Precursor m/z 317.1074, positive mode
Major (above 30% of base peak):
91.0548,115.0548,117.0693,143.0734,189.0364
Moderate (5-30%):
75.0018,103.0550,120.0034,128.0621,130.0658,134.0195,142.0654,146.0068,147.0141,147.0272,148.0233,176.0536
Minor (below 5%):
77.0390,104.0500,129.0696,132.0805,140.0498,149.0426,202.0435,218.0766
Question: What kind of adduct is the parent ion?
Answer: [M+H]+
Question: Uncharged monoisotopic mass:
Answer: 316.0994
Question: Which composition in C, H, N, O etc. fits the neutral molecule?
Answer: C15H16N4O2S
Question: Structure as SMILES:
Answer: CC(=O)NCC(=O)Nc1nnc(C2(c3ccccc3)CC2)s1
Question: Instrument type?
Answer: Bruker timsTOF Pro 2
Question: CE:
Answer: 60 eV
Question: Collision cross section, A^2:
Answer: 173.3
